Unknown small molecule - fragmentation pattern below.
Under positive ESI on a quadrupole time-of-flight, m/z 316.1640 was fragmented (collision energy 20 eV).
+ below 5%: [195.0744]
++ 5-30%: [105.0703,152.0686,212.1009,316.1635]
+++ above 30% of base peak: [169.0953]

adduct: [M+H]+
formula: C15H20F3N3O
smiles: FC(F)(F)CN1CCC(NC(=O)NC(C)c2ccccc2)C1
name: 1-(1-phenylethyl)-3-[1-(2,2,2-trifluoroethyl)pyrrolidin-3-yl]urea
